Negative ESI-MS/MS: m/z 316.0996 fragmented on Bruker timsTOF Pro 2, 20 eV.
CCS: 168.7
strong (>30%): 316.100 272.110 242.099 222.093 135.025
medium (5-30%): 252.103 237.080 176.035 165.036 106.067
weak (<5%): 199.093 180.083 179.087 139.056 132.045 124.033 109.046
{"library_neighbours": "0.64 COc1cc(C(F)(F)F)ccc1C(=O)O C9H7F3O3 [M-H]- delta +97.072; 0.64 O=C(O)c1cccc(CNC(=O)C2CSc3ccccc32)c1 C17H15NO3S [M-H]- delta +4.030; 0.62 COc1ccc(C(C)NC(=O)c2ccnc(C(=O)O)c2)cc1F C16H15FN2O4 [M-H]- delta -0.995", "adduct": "[M-H]-", "neutral_mass": "317.1063", "formula": "C17H16FNO4", "fragments": "272.110 C16H15FNO2-, 222.093 C15H12NO-, 135.025 C8H4FO-", "smiles": "Cc1cc(NC(=O)Cc2ccc(OC)c(F)c2)ccc1C(=O)O"}
